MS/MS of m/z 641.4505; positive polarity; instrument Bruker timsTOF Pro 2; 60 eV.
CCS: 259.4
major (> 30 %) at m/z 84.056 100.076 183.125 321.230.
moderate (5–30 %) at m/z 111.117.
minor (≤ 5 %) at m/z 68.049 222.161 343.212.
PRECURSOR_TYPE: [2M+H]+. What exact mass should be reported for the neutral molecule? 320.2212. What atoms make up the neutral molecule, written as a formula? C17H28N4O2. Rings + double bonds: 6. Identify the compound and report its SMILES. COC1CC(c2nncn2C)N(C(=O)C2CCC(C)(C)CC2)C1.
